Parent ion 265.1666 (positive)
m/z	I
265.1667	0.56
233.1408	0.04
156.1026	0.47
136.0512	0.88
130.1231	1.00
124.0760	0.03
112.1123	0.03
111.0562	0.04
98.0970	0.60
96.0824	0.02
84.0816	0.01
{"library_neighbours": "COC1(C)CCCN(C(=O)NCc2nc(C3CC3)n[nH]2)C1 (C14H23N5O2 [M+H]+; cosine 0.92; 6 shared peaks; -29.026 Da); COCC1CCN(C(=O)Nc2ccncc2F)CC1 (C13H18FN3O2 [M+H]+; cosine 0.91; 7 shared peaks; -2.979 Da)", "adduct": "[M+H]+", "neutral_mass": "264.1586", "candidate_formulas": "C10H21FN4O3 (-1.7 ppm), C13H20N4O2 (+2.6 ppm), C11H25N2O3P (-3.6 ppm), C12H25ClN2O2 (-4.3 ppm), C12H24O6 (+7.7 ppm); 7 CHNOPSFCl formulas within 10 ppm", "formula": "C13H20N4O2", "precursor_ion": "C13H21N4O2+", "groups": "methoxy; urea; piperidine", "smiles": "COC1(C)CCCN(C(=O)Nc2ccnnc2C)C1", "instrument": "Bruker timsTOF Pro 2", "collision_energy": "20 eV", "ccs": "160.8"}
